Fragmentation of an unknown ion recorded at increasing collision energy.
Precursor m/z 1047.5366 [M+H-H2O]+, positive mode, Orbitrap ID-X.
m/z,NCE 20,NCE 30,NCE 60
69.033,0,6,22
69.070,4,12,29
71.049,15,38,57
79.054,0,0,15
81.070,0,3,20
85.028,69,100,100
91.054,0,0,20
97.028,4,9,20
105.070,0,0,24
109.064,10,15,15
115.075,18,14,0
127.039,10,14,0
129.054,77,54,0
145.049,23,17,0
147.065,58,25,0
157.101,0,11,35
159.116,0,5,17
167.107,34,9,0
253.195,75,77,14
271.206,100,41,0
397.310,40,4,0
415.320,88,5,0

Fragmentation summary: 147.065 C6H11O4+, 145.049 C6H9O4+, 129.054 C6H9O3+, 127.039 C6H7O3+, 97.028 C5H5O2+, 85.028 C4H5O2+, 71.049 C4H7O+, 69.070 C5H9+
Q: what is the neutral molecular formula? C51H84O23
Predicted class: Steroids and steroid derivatives
Inferred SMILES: CC(CCC1(O)OC2CC3C4CC=C5CC(OC6OC(CO)C(O)C(OC7OC(CO)C(O)C(O)C7O)C6OC6OC(C)C(O)C(O)C6O)CCC5(C)C4CCC3(C)C2C1C)COC1OC(CO)C(O)C(O)C1O
Best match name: Protogracillin
Exam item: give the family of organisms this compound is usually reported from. Dioscoreaceae
